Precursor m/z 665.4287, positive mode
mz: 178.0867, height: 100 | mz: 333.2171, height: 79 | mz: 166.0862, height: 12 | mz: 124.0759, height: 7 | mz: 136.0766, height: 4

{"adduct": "[2M+H]+", "formula": "C19H28N2O3", "fragments": "333.2171 C19H29N2O3+, 178.0867 C10H12NO2+, 166.0862 C9H12NO2+, 136.0766 C8H10NO+, 124.0759 C7H10NO+", "smiles": "COc1ccc(CNC(=O)CC2CCCCCC2)cc1NC(C)=O", "name": "2-cycloheptyl-N-[(3-acetamido-4-methoxyphenyl)methyl]acetamide", "instrument": "Bruker timsTOF Pro 2", "collision_energy": "20/40/60 eV combined", "ccs": "262.6"}
